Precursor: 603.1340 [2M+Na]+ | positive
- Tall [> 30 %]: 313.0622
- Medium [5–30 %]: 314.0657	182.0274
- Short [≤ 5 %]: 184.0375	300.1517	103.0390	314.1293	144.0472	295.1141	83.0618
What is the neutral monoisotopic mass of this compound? 290.0725. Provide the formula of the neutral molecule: C14H14N2O3S. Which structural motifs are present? carboxylic acid; amide; thioether; benzene ring; indole. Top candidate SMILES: O=C(NC1(C(=O)O)CCSC1)c1cccc2[nH]ccc12. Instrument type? Bruker timsTOF Pro 2. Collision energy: 20/40/60 eV combined. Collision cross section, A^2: 291.2.
